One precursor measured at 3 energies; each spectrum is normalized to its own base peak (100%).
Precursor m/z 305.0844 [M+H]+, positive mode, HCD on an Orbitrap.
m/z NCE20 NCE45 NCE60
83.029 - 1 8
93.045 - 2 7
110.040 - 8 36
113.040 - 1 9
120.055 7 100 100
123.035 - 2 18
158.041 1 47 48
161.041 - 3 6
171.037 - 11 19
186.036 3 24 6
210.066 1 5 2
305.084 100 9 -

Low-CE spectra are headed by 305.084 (C14H11F2N4O2+); high-CE spectra are headed by 120.055 (C6H6N3+).
Can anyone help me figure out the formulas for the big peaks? 186.036 C8H6F2NO2+; 158.041 C7H6F2NO+; 120.055 C6H6N3+; 110.040 C6H5FN+. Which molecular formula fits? C14H10F2N4O2. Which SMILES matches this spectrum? O=C(Nc1cccc(OC(F)F)c1)c1ccc2nccn2n1.
